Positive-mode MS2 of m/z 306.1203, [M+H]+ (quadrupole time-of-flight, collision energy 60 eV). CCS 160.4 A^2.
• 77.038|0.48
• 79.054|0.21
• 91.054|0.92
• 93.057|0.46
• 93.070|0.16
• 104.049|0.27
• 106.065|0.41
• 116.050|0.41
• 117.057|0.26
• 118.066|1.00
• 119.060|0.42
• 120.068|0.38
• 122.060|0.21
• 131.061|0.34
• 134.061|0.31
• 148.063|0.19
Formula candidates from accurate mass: C13H15N5O4 (+2.0 ppm), C9H20FNO9 (+2.7 ppm), C16H14F3N3 (-3.1 ppm), C12H20ClN3O4 (-4.0 ppm), C10H21F2NO5S (+7.1 ppm); 36 CHNOPSFCl formulas within 10 ppm
Empirical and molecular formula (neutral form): C13H15N5O4
Annotate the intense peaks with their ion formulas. 118.066 C8H8N+; 106.065 C7H8N+; 93.057 C6H7N+; 91.054 C7H7+; 77.038 C6H5+
Sum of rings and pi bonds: 9
What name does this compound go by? methyl 2-{3-methyl-4-[2-(1H-1,2,3,4-tetrazol-1-yl)acetamido]phenoxy}acetate
Structural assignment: COC(=O)COc1ccc(NC(=O)Cn2cnnn2)c(C)c1
